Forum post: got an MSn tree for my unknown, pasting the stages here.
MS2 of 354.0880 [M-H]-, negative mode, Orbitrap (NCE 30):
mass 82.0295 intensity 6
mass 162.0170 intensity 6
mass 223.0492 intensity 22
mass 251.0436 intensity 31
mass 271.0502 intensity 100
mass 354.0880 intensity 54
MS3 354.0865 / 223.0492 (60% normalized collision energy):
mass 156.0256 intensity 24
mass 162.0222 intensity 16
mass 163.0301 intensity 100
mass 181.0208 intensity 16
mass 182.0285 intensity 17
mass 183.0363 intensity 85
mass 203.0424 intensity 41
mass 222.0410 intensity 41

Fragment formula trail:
C16H12F4N3O2-, minus C5H6FNO2 gives C11H6F3N2-
{"formula": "C16H13F4N3O2", "smiles": "NC1(C(=O)Nc2ccc(Oc3ccc(C(F)(F)F)cn3)c(F)c2)CC1"}
